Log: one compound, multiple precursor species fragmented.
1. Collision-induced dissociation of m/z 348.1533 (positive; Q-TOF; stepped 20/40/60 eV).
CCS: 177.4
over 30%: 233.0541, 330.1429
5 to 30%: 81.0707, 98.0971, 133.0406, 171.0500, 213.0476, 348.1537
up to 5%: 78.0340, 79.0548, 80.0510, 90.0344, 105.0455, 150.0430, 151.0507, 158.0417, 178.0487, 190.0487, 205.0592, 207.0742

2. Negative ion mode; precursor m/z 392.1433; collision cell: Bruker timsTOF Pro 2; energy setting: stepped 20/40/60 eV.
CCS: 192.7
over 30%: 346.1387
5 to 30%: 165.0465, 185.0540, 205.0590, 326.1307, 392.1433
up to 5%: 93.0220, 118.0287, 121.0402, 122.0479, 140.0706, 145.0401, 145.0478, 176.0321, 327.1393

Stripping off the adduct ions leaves 347.1460 from 348.1533 as [M+H]+, 347.1451 from 392.1433 as [M+HCOO]-.
formula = C15H20F3N3O3
fragments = from the [M+H]+ precursor, 330.1429 C15H19F3N3O2+, 233.0541 C9H8F3N2O2+, 205.0592 C8H8F3N2O+, 98.0971 C6H12N+, 81.0707 C6H9+
smiles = O=C(NCc1ccnc(OCC(F)(F)F)c1)NCC1CCC(O)C1
